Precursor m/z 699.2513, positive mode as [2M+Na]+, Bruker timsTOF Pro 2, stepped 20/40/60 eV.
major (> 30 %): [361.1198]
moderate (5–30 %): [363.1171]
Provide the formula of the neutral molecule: C16H22N2O4S.
